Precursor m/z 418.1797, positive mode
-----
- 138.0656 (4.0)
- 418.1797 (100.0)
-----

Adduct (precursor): [M+H]+. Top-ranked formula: C19H21F2N7O2. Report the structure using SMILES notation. c1ccc2c(c1)nc(C(F)F)n2-c1nc(N2CCOCC2)nc(N2CCOCC2)n1. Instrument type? Orbitrap ID-X. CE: NCE 20%.
